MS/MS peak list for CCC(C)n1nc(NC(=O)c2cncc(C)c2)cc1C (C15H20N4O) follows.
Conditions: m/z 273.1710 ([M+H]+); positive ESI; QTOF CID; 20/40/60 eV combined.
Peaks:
n         m/z       RA
1         92.050    0.22
2         93.057    0.10
3         94.066    0.28
4         120.045   0.13
5         124.051   0.17
6         199.099   0.54
7         217.109   0.57
8         273.172   1.00
CCS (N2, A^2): 169.0
